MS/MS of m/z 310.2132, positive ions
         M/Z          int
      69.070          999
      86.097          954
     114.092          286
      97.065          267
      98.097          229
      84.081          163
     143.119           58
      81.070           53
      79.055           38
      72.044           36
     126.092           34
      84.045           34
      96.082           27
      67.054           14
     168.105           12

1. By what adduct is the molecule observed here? [M+H]+
2. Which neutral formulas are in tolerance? C16H27N3O3 (+2.2 ppm), C15H32ClNO3 (-3.7 ppm), C13H31N3O3S (-8.7 ppm); 14 CHNOPSFCl formulas within 10 ppm
3. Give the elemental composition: C16H27N3O3
4. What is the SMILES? O=C(CCNC(=O)C1CCCC1)NCC(=O)N1CCCCC1
5. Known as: 3-(cyclopentylformamido)-N-[2-oxo-2-(piperidin-1-yl)ethyl]propanamide
6. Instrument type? Bruker timsTOF Pro 2
7. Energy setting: 60 eV
8. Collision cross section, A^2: 181.9
